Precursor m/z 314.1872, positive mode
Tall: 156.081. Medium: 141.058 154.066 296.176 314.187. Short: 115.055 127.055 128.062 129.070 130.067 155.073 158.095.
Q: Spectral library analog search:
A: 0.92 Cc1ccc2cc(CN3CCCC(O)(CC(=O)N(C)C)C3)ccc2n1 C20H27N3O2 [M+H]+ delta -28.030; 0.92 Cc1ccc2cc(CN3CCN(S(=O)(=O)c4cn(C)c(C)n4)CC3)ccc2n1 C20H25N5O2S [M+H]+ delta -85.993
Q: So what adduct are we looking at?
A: [M+H]+
Q: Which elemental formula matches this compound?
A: C18H23N3O2
Q: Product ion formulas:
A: 296.176 C18H22N3O+; 156.081 C11H10N+; 155.073 C11H9N+; 154.066 C11H8N+; 141.058 C10H7N+
Q: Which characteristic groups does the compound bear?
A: amide, alcohol, tertiary amine, benzene ring, pyridine, piperidine
Q: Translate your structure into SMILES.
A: c1(CN2CCCC(O)(CC(N)=O)C2)ccc2nc(C)ccc2c1
Q: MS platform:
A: Bruker timsTOF Pro 2
Q: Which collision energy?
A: 20/40/60 eV combined
Q: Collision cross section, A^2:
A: 178.5
